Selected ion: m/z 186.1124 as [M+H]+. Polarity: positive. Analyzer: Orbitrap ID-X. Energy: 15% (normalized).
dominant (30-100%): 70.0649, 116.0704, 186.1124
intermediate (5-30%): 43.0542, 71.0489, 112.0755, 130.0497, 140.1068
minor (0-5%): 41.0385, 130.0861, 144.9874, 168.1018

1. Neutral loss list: CH2O2 (formic acid (or H2O + CO)) to 140.1068, C3H6O2 (C3H6O2 (methyl acetate or propionic acid)) to 112.0755
2. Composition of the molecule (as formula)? C9H15NO3
3. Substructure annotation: carboxylic acid, amide, pyrrolidine
4. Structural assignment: CC(C)C(=O)N1CCCC1C(=O)O
